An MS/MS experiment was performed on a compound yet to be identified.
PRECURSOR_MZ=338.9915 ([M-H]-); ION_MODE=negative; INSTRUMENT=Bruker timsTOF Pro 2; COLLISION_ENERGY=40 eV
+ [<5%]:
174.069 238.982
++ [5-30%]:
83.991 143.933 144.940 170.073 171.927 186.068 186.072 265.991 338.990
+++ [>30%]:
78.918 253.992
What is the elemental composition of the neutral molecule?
C12H13BrN4OS
What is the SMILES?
O=C(c1[nH]ncc1Br)N1CCCCC1c1nccs1
